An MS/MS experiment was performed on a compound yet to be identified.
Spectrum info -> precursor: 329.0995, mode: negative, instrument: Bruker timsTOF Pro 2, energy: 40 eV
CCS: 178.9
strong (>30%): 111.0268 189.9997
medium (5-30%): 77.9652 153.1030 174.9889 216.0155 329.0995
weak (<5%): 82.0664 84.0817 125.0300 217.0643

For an [M-H]- ion, the uncharged species has mass 329.0995 + 1.0073 = 330.1068 Da.
There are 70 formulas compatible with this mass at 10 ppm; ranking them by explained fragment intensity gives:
C14H22N2O3S2 -1.2 ppm, 100%
C8H23N6O2PS2 +1.9 ppm, 100%
C11H20F2N2O5S +2.1 ppm, 100%
Candidate C14H22N2O3S2 preferred (-1.2 ppm, RDBE 5); candidates such as C8H23N6O2PS2 achieve the same coverage only with more heteroatom kinds.
Identify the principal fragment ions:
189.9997 C6H8NO2S2-, loss of C8H13NO
174.9889 C6H7O2S2-, loss of C8H14N2O
153.1030 C8H13N2O-, loss of C6H8O2S2
111.0268 C6H7S-, loss of C8H14N2O3S
77.9652 NO2S-, loss of C14H21NOS
Cleaved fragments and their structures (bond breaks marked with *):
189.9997 *NS(=O)(=O)c1ccc(CC)s1
174.9889 *S(=O)(=O)c1ccc(CC)s1
153.1030 *NC(C)C(=O)NC1CCCC1
111.0268 *c1ccc(CC)s1
Hence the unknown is CCc1ccc(S(=O)(=O)NC(C)C(=O)NC2CCCC2)s1, corresponding to C14H22N2O3S2.
The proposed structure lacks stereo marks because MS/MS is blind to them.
